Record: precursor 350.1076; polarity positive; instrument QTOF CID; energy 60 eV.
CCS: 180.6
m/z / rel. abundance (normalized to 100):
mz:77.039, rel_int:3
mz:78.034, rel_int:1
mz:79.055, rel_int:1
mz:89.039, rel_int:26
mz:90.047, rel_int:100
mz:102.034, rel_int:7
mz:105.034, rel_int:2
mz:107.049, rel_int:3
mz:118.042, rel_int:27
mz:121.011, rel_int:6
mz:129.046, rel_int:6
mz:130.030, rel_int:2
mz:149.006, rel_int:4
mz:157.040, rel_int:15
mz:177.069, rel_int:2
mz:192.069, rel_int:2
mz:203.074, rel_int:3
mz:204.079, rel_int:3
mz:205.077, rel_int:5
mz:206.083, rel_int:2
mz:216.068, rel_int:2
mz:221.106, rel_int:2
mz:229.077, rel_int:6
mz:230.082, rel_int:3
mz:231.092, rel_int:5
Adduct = [M+H]+
Formula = C18H15N5OS
Smiles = Cc1ccc(C#N)cc1NC(=O)c1ccc(CSc2nnc[nH]2)cc1
